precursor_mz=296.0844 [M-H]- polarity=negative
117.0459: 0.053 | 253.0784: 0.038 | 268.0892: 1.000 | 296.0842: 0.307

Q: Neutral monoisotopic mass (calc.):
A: 297.0914
Q: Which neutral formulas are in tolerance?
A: C16H12FN3O2 (+1.1 ppm), C18H16ClNO (-1.2 ppm), C11H12F5N3O (+5.5 ppm), C11H21ClNO4P (+6.7 ppm), C12H18ClF2NO3 (-8.9 ppm); 35 CHNOPSFCl formulas within 10 ppm
Q: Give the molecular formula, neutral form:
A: C16H12FN3O2
Q: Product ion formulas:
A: 268.0892 C15H11FN3O-; 117.0459 C7H5N2-
Q: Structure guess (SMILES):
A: Cc1ccc(F)cc1NC(=O)c1cccc(-c2ncon2)c1
Q: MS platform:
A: Bruker timsTOF Pro 2
Q: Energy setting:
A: 20 eV
Q: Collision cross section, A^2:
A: 168.6
